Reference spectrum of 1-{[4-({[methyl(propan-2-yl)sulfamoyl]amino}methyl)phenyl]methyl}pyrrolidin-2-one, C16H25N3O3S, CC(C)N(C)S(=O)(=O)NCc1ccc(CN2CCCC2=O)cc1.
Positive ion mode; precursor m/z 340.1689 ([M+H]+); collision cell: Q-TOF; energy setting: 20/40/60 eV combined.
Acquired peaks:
	91.0549/17
	103.0551/3
	105.0706/4
	118.0661/7
	120.0816/3
	132.0818/2
	160.1132/3
	188.1081/100
	205.1342/2
